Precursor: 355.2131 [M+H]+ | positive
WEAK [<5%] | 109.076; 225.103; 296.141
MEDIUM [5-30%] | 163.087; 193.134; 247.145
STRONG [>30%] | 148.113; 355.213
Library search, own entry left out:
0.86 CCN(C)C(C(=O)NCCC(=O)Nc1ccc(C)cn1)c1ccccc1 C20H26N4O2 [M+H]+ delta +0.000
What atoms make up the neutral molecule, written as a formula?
C20H26N4O2
Identify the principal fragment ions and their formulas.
247.145 C14H19N2O2+; 163.087 C9H11N2O+; 148.113 C10H14N+
Output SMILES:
CCN(C)C(C(=O)NCCC(=O)Nc1cccc(C)n1)c1ccccc1
MS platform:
Bruker timsTOF Pro 2
Collision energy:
20 eV
CCS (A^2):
183.7
